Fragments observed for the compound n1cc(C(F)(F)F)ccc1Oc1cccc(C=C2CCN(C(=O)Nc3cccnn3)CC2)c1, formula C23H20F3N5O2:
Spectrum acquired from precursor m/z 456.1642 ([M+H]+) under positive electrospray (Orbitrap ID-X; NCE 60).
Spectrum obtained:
m/z|intensidade
82.065|0.19
115.054|0.06
122.035|1.00
128.062|0.09
129.070|0.08
130.065|0.07
141.070|0.16
142.078|0.24
143.086|0.17
153.070|0.12
155.085|0.15
156.093|0.06
170.096|0.15
252.064|0.07
290.080|0.08
304.095|0.24
